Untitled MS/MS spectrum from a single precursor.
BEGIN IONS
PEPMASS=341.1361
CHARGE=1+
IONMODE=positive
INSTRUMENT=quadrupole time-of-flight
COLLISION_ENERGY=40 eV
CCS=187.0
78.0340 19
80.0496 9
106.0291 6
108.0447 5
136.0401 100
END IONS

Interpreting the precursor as [M+H]+ gives M = 341.1361 - 1.0073, i.e. 340.1288 Da.
Q: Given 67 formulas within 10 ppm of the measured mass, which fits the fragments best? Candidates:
C16H16N6O3 +1.3 ppm, 100%
C13H17FN6O4 -2.1 ppm, 100%
C16H24N2O2S2 +2.7 ppm, 100%
C14H21N4O4P -3.6 ppm, 100%
C15H20N2O7 +5.2 ppm, 100%
The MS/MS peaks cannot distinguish C16H16N6O3 from C15H20N2O7. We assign C16H16N6O3 (+1.3 ppm error, RDBE 12).
Annotated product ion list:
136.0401 C7H6NO2+, loss of C9H11N5O
108.0447 C6H6NO+, loss of C10H11N5O2
106.0291 C6H4NO+, loss of C10H13N5O2
80.0496 C5H6N+, loss of C11H11N5O3
78.0340 C5H4N+, loss of C11H13N5O3
Final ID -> COc1ccc(NC(=O)c2cccnc2OC)cc1-n1nnnc1C | C16H16N6O3
